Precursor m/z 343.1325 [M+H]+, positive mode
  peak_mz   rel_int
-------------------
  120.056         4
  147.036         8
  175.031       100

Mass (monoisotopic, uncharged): 342.1241. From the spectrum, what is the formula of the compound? C16H15FN6O2. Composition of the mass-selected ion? C16H16FN6O2+. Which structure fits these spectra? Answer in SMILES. O(C)C1CC(c2ncn[nH]2)N(C(=O)c2cc3nccnc3cc2F)C1. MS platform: Bruker timsTOF Pro 2. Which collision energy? 40 eV. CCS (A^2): 179.0.
